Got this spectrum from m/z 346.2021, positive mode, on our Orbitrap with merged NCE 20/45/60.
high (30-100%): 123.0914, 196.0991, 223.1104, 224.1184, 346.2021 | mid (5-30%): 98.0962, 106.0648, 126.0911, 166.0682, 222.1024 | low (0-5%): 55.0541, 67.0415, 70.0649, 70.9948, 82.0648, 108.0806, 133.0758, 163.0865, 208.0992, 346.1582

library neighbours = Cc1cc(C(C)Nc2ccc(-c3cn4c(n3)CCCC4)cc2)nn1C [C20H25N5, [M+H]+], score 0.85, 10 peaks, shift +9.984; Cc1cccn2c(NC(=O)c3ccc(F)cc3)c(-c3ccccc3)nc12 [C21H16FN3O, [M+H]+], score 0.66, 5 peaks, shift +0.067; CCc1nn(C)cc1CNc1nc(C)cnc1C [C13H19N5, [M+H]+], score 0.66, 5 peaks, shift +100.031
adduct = [M+H]+
candidate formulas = C17H28FNO5 (-0.9 ppm), C21H23N5 (-1.5 ppm), C11H29FN5O4P (+2.0 ppm), C10H28FN7O3S (-2.9 ppm), C18H32FNS2 (-3.5 ppm); 15 CHNOPSFCl formulas within 5 ppm
formula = C21H23N5
smiles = Cc1cccn2cc(-c3ccc(NC(C)c4cc(C)n(C)n4)cc3)nc12
